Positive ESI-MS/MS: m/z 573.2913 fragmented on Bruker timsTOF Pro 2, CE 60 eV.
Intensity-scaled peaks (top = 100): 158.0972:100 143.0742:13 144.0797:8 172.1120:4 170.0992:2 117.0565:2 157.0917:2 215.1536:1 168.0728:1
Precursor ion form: [2M+H]+
State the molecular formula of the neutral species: C15H18N4O2
Structure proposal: CCN1CCc2c(cccc2-n2nnc(C(=O)O)c2C)C1
